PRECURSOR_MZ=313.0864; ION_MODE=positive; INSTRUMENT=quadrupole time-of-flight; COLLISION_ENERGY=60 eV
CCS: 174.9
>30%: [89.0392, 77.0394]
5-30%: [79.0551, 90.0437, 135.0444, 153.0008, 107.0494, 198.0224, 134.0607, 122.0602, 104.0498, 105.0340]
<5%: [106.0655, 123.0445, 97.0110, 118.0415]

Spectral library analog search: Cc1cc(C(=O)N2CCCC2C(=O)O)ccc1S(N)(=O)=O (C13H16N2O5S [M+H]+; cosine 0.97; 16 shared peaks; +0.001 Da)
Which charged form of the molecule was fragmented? [M+H]+
Candidate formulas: C13H16N2O5S (+3.6 ppm), C15H14F2O5 (-5.8 ppm), C13H19ClF2O2S (+9.3 ppm); 68 CHNOPSFCl formulas within 10 ppm
Neutral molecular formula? C13H16N2O5S
Which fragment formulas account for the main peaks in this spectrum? 198.0224 C8H8NO3S+; 153.0008 C7H5O2S+; 134.0607 C8H8NO+; 89.0392 C7H5+; 77.0394 C6H5+
Which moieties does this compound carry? carboxylic acid; amide; sulfonamide; benzene ring; pyrrolidine
Give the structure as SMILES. Cc1cc(C(=O)N2CCC(C(=O)O)C2)ccc1S(N)(=O)=O
